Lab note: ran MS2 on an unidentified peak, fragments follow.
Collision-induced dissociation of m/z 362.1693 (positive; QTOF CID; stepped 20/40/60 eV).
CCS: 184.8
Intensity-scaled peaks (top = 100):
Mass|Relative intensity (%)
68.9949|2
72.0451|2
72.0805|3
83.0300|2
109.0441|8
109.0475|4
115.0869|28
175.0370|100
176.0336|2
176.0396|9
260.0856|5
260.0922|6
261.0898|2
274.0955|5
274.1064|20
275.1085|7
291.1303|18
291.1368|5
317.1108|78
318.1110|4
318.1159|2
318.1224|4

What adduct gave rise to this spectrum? [M+NH4]+
What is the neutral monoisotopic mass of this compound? 344.1348
Formula, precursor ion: C16H23F3N3O3+
Which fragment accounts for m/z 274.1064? C13H15F3NO2+
Precursor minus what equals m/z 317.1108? C2H7N
State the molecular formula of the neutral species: C16H19F3N2O3
Functional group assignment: amide; benzene ring; piperidine; trifluoromethyl
Tentative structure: CC1CCC(C(N)=O)CN1C(=O)Cc1ccc(OC(F)(F)F)cc1
